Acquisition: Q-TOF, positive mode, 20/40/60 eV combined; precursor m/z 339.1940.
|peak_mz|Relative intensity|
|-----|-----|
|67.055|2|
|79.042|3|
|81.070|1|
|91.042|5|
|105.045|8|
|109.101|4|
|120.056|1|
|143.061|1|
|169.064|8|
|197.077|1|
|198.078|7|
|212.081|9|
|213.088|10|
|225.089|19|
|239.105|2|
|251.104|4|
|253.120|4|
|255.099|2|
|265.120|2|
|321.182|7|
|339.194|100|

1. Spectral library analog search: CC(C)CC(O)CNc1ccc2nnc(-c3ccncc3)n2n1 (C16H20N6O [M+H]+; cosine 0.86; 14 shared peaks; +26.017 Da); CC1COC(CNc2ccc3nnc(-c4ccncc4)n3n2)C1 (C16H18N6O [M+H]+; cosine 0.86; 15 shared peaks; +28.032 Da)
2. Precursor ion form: [M+H]+
3. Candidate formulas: C17H27ClN4O (-1.8 ppm), C15H31O6P (+2.7 ppm), C10H24ClFN10 (+2.7 ppm), C18H22N6O (+3.6 ppm), C15H28F2N2O2S (+8.2 ppm); 34 CHNOPSFCl formulas within 10 ppm
4. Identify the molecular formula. C18H22N6O
5. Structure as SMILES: CC1(C)CCCC(CNc2ccc3nnc(-c4ccncc4)n3n2)O1
